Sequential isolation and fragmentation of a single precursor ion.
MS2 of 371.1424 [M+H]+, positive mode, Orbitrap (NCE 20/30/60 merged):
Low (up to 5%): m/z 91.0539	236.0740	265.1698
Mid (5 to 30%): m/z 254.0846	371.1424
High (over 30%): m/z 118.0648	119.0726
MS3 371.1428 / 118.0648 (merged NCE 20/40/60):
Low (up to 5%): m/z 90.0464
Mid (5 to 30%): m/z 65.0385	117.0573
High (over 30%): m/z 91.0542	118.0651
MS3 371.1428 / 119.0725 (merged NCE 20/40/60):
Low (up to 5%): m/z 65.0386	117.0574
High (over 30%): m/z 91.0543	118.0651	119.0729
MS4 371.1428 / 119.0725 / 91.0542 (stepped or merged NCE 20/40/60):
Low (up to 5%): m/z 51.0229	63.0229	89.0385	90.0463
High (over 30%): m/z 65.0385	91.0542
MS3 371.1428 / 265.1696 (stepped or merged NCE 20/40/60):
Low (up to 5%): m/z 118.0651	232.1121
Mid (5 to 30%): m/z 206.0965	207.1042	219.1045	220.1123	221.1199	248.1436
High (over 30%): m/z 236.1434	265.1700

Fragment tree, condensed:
C20H23N2O3S+, minus C12H15NO3S gives C8H8N+
C20H23N2O3S+, minus C12H14NO3S gives C8H9N+, minus CH2N gives C7H7+
1. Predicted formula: C20H22N2O3S
2. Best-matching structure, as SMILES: O=C(C)N1CCc2ccc(S(=O)(=O)N3CCc4ccccc43)cc2CC1
